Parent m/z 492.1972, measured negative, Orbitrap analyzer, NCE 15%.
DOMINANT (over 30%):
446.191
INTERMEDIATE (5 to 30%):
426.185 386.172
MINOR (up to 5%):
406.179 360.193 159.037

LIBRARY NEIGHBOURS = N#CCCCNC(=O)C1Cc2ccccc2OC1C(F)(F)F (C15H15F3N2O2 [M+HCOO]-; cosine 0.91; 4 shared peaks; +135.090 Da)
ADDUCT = [M+HCOO]-
NEUTRAL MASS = 447.1994
CANDIDATE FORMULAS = C21H32F3N3S2 (+0.1 ppm), C21H24F3N7O (-1.0 ppm), C12H27F2N9O7 (-2.6 ppm), C16H27F2N9O2S (+3.0 ppm); 74 CHNOPSFCl formulas within 5 ppm
FORMULA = C21H24F3N7O
FRAGMENTS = 446.191 C21H23F3N7O-; 426.185 C21H22F2N7O-; 386.172 C21H20N7O-
SMILES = CNc1nc(C)nc(NC2CCCC(C(=O)NCc3ccc(C#N)cc3C(F)(F)F)C2)n1
